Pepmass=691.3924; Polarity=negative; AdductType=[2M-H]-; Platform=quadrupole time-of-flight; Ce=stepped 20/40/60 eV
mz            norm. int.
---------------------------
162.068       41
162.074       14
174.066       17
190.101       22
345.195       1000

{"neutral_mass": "346.2005", "formula": "C18H26N4O3", "fragments": "345.195 C18H25N4O3-, 162.068 C8H8N3O-", "smiles": "Cc1nc2cc(O)nn2c(C)c1CCC(=O)NC1CC(C)OC(C)C1", "name": "N-(2,6-dimethyloxan-4-yl)-3-{2-hydroxy-5,7-dimethylpyrazolo[1,5-a]pyrimidin-6-yl}propanamide"}
